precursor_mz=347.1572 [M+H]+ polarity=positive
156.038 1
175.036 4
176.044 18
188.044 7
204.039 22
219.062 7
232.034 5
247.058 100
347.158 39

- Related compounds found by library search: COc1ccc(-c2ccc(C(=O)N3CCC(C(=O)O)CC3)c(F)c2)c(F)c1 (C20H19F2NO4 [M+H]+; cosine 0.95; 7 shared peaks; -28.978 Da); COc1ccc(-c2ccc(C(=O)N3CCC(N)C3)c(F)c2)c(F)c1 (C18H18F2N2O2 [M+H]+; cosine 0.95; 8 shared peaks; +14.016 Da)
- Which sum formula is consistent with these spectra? C19H20F2N2O2
- Major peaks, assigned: 247.058 C14H9F2O2+; 204.039 C12H6F2O+; 176.044 C11H6F2+
- Key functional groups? amide; methoxy; primary amine; benzene ring; pyrrolidine; aryl fluoride
- Tentative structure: COc1ccc(-c2ccc(C(=O)N3CCC(CN)C3)c(F)c2)c(F)c1
- Which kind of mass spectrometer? Bruker timsTOF Pro 2
- Energy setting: 20/40/60 eV combined
- CCS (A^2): 187.0
